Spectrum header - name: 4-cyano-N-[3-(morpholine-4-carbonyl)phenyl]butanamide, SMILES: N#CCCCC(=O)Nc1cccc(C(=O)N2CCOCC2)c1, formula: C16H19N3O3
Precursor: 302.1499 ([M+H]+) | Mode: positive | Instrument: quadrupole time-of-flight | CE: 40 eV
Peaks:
Minor (<5%) at m/z 118.0654 [C8H8N+] 120.0455 [C7H6NO+] 132.0684 [C8H8N2+] 132.0814 [C9H10N+] 142.0659 [C10H8N+] 146.0605 [C9H8NO+] 233.0926 [C12H13N2O3+].
Moderate (5-30%) at m/z 92.0500 [C6H6N+] 96.0448 [C5H6NO+] 133.0761 [C8H9N2+] 145.0763 [C9H9N2+] 147.0679 [C9H9NO+] 159.0920 [C10H11N2+] 187.0867 [C11H11N2O+].
Major (>30%) at m/z 215.0818 [C12H11N2O2+].
Ion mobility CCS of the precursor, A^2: 169.2
